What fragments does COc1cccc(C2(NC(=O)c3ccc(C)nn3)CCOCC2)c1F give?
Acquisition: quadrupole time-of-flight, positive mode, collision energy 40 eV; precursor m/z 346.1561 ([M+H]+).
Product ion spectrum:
95.061 (122, C5H7N2+), 109.045 (199, C7H6F+), 121.040 (331), 125.041 (89, C7H6FO+), 138.048 (95), 138.067 (515), 139.056 (999, C8H8FO+), 147.061 (110, C10H8F+), 148.069 (149, C10H9F+), 151.056 (136, C9H8FO+), 153.072 (472, C9H10FO+), 164.064 (171), 165.072 (392, C10H10FO+), 176.064 (498), 179.088 (403, C11H12FO+), 191.087 (234, C12H12FO+)
Ion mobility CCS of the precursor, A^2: 188.5
